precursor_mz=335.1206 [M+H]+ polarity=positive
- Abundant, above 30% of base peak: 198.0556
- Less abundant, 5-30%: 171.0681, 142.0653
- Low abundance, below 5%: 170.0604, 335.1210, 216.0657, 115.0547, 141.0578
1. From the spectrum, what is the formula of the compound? C17H16F2N2O3
2. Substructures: amide, alcohol, benzene ring, pyridine, pyrrolidine
3. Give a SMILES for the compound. O=C(c1ccc(Oc2cccnc2)cc1)N1CC(F)(F)CC1CO
4. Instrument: Bruker timsTOF Pro 2
5. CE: 40 eV
6. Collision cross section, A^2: 188.7
